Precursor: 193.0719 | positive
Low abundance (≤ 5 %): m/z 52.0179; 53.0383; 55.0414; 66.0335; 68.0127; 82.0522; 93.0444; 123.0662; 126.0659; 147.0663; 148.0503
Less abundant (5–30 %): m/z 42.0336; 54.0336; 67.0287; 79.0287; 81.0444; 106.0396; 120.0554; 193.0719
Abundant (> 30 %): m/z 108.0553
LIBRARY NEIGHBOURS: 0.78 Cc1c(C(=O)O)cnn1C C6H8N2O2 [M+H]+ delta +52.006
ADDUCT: [M+H]+
NEUTRAL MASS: 192.0647
CANDIDATE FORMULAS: C8H8N4O2 (-0.5 ppm), C8H16OS2 (+1.9 ppm)
FORMULA: C8H8N4O2
FRAGMENTS: 81.0444 C4H5N2+; 79.0287 C4H3N2+; 67.0287 C3H3N2+
SMILES: c1(-n2cnc(C(=O)O)c2)ccn(C)n1
NAME: 1-(1-methyl-1H-pyrazol-3-yl)-1H-imidazole-4-carboxylic acid
INSTRUMENT: Orbitrap ID-X
COLLISION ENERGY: NCE 60%
